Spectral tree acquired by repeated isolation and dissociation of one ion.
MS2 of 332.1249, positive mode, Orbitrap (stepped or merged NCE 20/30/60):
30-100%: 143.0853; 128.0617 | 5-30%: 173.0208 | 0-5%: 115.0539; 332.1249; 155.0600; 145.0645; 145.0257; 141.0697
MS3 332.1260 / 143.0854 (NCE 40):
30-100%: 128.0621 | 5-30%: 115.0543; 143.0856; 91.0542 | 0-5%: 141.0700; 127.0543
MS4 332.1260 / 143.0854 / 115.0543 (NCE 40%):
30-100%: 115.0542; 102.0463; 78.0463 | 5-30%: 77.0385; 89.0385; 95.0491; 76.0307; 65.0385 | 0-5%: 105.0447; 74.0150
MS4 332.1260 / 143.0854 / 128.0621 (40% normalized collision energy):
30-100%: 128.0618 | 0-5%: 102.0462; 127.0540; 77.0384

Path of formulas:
C19H17F3NO+, minus C8H6F3NO gives C11H11+, minus C2H4 gives C9H7+
C19H17F3NO+, minus C8H6F3NO gives C11H11+, minus CH3 gives C10H8+
Question: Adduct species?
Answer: [M+H-H2O]+
Question: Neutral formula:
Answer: C19H18F3NO2
Question: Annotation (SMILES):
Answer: c1cccc2c1CC(O)(CNC(=O)c1ccccc1C(F)(F)F)CC2
